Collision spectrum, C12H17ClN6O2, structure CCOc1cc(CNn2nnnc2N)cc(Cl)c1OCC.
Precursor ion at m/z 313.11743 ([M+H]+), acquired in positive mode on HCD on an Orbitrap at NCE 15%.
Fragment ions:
268.08435,6
257.10483,3
228.07848,5
226.06290,7
213.06767,91
185.03635,100
159.02072,2
157.00503,11
